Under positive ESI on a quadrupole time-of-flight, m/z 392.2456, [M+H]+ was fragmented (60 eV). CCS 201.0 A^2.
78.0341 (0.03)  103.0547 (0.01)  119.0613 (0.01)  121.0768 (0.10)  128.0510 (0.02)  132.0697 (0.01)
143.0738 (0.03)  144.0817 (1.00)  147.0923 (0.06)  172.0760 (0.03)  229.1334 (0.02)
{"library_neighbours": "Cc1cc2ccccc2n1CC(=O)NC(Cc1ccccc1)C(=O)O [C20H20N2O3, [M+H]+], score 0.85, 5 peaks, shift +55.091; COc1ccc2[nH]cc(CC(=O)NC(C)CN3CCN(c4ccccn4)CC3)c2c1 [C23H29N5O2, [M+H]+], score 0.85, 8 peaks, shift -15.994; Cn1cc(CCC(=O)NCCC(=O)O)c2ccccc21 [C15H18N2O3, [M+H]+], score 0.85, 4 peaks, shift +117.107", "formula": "C23H29N5O", "fragments": "147.0923 C9H11N2+, 144.0817 C10H10N+, 121.0768 C7H9N2+", "smiles": "CC(CN1CCN(c2ccccn2)CC1)NC(=O)Cc1cn(C)c2ccccc12"}
